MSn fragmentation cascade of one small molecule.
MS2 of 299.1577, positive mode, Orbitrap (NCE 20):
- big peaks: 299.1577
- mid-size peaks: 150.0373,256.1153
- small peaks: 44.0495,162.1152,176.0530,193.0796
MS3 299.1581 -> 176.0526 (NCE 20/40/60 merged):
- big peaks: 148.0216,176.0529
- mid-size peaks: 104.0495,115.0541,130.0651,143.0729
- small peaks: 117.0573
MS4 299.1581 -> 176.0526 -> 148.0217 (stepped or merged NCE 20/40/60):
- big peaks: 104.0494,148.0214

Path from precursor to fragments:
C18H23N2S+ -(C8H13N)-> C10H10NS+ -(C2H4)-> C8H6NS+
- Ion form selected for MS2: [M+H]+
- Elemental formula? C18H22N2S
- Assigned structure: Cc1ccc(Sc2ccccc2N2CCNCC2)c(C)c1
- Which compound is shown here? Vortioxetine
